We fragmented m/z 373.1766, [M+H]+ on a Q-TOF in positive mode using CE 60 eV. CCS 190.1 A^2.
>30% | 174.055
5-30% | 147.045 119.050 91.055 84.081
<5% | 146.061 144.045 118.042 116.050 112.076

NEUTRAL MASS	372.1685
PRECURSOR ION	C20H25N2O5+
FRAGMENTS	174.055 C10H8NO2+, 147.045 C9H7O2+, 91.055 C7H7+
DIAGNOSTIC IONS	84.081 = tetrahydropyridinium (piperidine type)
FORMULA	C20H24N2O5
RDBE	10
GROUPS	ester; amide; imide; benzene ring; piperidine
SMILES	CCOC(=O)C1CCCN(C(=O)CCN2C(=O)c3ccc(C)cc3C2=O)C1
NAME	ethyl 1-[3-(5-methyl-1,3-dioxo-2,3-dihydro-1H-isoindol-2-yl)propanoyl]piperidine-3-carboxylate
